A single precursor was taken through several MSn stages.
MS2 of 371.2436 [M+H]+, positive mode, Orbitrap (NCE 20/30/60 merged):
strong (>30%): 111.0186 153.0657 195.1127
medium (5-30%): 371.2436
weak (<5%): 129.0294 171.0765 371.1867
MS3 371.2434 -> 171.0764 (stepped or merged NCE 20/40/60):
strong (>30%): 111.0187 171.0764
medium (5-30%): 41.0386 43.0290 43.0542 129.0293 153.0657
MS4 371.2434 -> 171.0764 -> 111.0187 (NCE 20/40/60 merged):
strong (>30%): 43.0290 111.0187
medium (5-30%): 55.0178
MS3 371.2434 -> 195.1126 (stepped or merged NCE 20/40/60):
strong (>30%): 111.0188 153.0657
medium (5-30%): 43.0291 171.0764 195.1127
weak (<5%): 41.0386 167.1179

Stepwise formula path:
C21H31N4O2+ -(C11H16N2)-> C10H15N2O2+
{"formula": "C21H30N4O2", "smiles": "CCCOc1nn(CCC)cc1C(=O)N1CCN(Cc2ccccc2)CC1"}
